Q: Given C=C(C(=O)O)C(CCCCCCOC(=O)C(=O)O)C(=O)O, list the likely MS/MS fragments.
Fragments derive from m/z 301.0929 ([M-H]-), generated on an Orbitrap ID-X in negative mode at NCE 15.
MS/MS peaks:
185.1182[49][C10H17O3-] 211.0975[2][C11H15O4-] 213.1131[5][C11H17O4-] 229.1076[100][C11H17O5-] 257.1024[8][C12H17O6-] 301.0915[10][C13H17O8-]
